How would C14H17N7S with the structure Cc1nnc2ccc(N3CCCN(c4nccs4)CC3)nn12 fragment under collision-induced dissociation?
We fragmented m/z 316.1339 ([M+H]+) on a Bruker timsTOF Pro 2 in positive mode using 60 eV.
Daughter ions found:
79.0290   5; 80.0490   7; 86.0054   23; 93.0444   7; 99.0138   6; 100.0222   7; 107.0608   8; 108.0565   9; 111.0009   41; 113.0168   47; 125.0168   9; 127.0324   13; 134.0590   10; 135.0665   100; 139.0325   29; 141.0475   6; 162.0776   40; 167.0634   6; 176.0943   6; 190.1081   15
Collision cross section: 164.5
